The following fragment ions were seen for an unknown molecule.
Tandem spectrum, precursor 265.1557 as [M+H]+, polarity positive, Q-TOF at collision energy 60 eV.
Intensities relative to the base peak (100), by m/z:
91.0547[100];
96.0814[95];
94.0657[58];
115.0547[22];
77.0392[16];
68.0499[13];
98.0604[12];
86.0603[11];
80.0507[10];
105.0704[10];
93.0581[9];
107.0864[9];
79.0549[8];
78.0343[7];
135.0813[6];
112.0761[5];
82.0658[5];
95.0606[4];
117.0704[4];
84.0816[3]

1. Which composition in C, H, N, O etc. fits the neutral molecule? C14H20N2O3
2. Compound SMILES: Cc1ccc(OCCN2CC(O)CC2C(N)=O)cc1
